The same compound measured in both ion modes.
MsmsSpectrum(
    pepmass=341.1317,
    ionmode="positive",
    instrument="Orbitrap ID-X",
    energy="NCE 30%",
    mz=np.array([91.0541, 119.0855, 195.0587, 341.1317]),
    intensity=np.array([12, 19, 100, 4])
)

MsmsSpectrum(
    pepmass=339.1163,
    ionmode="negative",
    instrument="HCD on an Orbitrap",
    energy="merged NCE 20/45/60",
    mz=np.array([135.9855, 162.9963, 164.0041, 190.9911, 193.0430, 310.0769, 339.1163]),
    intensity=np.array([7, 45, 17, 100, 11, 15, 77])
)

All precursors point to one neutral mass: 340.1244 from 341.1317 as [M+H]+; 340.1236 from 339.1163 as [M-H]-.
- Neutral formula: C19H20N2O2S
- What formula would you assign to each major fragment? from the [M-H]- precursor, 310.0769 C17H14N2O2S-; 193.0430 C9H9N2OS-; 190.9911 C8H3N2O2S-; 164.0041 C7H4N2OS-; 162.9963 C7H3N2OS-
- What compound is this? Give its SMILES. C(C)C(C(=O)Nc1nc2ccc(OCC)cc2s1)c1ccccc1
- Putative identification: N-(6-Ethoxy-benzothiazol-2-yl)-2-phenyl-butyramide
